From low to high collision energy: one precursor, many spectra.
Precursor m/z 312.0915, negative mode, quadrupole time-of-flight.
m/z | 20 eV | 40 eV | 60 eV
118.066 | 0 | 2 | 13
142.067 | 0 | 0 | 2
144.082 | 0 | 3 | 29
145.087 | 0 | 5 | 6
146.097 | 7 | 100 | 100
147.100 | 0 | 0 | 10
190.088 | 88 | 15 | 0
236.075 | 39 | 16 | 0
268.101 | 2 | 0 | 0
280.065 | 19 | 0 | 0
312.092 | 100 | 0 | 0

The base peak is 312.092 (C14H18NO5S-) when the collision energy is low and 146.097 (C10H12N-) when it is high.
ADDUCT	[M-H]-
FRAGMENTS	280.065 C13H14NO4S-, 236.075 C12H14NO2S-, 190.088 C11H12NO2-, 146.097 C10H12N-, 144.082 C10H10N-, 118.066 C8H8N-
FORMULA	C14H19NO5S
SMILES	COCCS(=O)(=O)Nc1cc2c(cc1C(=O)O)CCCC2
NAME	3-(2-methoxyethanesulfonamido)-5,6,7,8-tetrahydronaphthalene-2-carboxylic acid
